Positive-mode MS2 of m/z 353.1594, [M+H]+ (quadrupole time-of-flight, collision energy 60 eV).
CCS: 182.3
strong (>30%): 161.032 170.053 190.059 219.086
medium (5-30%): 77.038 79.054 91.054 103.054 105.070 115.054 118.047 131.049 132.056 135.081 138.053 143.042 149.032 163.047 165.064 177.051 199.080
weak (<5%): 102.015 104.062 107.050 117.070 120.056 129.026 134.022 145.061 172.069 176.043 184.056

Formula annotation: C17H19F3N4O. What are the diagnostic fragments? 91.054 = benzyl/tropylium; 77.038 = phenyl. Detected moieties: methoxy, benzene ring, pyrimidine, trifluoromethyl. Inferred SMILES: O(C)c1ccc2c(c1)CN(c1nc(N(C)C)cc(C(F)(F)F)n1)CC2. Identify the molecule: 2-(7-methoxy-1,2,3,4-tetrahydroisoquinolin-2-yl)-N,N-dimethyl-6-(trifluoromethyl)pyrimidin-4-amine.
